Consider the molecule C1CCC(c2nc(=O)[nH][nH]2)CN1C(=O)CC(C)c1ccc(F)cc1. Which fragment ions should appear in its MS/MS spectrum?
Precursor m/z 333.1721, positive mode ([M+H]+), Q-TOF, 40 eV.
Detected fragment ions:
{"m_z": [189.0489, 170.1177, 169.1095, 152.0810, 140.0825, 123.0607, 123.0263, 103.0554, 97.0764, 77.0386], "int": [3, 2, 100, 3, 79, 32, 3, 15, 2, 5], "ion": ["", "", "", "", "", "C8H8F+", "", "", "", "C6H5+"]}
Collision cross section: 173.3
